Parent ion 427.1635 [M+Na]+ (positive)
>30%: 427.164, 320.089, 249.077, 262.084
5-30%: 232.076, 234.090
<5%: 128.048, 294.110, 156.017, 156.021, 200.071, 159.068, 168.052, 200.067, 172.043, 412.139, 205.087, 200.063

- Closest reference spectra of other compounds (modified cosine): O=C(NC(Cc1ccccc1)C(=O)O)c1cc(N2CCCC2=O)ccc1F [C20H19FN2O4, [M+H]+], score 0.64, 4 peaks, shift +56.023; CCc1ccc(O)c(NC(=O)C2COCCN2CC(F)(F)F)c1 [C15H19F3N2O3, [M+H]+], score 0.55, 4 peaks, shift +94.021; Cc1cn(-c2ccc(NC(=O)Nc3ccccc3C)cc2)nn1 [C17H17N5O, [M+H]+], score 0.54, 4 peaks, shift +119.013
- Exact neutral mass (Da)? 404.1736
- Which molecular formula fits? C24H24N2O4
- Assign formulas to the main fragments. 320.089 C17H15NNaO4+, 262.084 C15H13NNaO2+, 249.077 C14H12NNaO2+, 234.090 C14H13NNaO+, 128.048 C9H6N+
- Resolved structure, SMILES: COc1ccc(C)cc1NC(=O)COc1ccccc1C(=O)NCc1ccccc1
- Name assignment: N-benzyl-2-{[(2-methoxy-5-methylphenyl)carbamoyl]methoxy}benzamide
- MS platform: Bruker timsTOF Pro 2
- Which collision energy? 40 eV
- CCS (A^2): 202.5
